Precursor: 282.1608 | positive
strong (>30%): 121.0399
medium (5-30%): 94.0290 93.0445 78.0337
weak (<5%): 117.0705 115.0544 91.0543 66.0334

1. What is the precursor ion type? [M+H]+
2. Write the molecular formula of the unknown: C17H19N3O
3. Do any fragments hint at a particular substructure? 91.0543 = benzyl/tropylium
4. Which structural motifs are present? urea, benzene ring, pyridine, piperidine
5. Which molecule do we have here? 4-phenyl-N-(pyridin-3-yl)piperidine-1-carboxamide
6. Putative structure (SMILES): O=C(Nc1cccnc1)N1CCC(c2ccccc2)CC1
7. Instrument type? Bruker timsTOF Pro 2
8. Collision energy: 60 eV
9. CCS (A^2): 177.2
